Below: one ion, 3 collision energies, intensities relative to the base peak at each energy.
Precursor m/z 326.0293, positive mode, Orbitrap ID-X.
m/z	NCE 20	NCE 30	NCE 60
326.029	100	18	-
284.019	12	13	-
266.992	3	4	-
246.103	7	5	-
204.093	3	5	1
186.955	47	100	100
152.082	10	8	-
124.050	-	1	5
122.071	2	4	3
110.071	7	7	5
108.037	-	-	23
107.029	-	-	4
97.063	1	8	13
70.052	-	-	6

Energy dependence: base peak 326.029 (C13H14BrFN3O+) at low CE -> 186.955 (C7H5BrF+) at high CE.
ADDUCT	[M+H]+
FRAGMENTS	284.019 C11H12BrFN3+, 186.955 C7H5BrF+, 108.037 C7H5F+, 97.063 C4H7N3+
FORMULA	C13H13BrFN3O
SMILES	CC(=O)N(Cc1cc(F)ccc1Br)c1cnn(C)c1
